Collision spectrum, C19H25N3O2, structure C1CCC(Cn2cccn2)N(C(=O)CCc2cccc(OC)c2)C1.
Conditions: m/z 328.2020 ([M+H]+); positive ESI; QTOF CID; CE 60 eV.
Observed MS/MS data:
peak_list <- data.frame(MZ = c(121.065, 98.097, 91.054, 82.065, 97.089, 77.039, 135.081, 105.070, 96.081, 260.165, 138.092, 79.054, 103.055, 152.108, 139.099, 120.057),
  I = c(100, 42, 40, 25, 14, 12, 12, 11, 8, 8, 8, 6, 6, 5, 4, 4),
  ann = c("C8H9O+", "C6H12N+", "C7H7+", "C5H8N+", "C6H11N+", "C6H5+", "C9H11O+", "C8H9+", "C6H10N+", "C16H22NO2+", "C8H12NO+", "C6H7+", "C8H7+", "C9H14NO+", "C8H13NO+", "C6H6N3+"))
